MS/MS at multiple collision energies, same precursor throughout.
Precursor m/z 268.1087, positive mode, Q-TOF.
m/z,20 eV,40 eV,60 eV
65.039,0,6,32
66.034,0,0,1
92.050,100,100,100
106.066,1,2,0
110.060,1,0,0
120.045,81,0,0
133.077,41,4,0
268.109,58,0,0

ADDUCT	[M+H]+
FRAGMENTS	133.077 C8H9N2+; 120.045 C7H6NO+; 92.050 C6H6N+
FORMULA	C15H13N3O2
SMILES	Cc1cccc(C(=O)N(C)c2nc3ccccc3o2)n1
